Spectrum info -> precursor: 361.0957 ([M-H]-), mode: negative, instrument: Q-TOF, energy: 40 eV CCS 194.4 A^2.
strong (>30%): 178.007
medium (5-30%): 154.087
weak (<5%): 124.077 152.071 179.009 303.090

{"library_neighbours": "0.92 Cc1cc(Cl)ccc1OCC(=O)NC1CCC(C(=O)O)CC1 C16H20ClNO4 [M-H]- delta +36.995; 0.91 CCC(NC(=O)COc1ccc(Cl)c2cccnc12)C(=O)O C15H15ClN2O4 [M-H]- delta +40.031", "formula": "C18H19ClN2O4", "precursor_ion": "C18H18ClN2O4-", "smiles": "C(=O)(COc1ccc(Cl)c2cccnc12)NC1CCC(C(=O)O)CC1"}
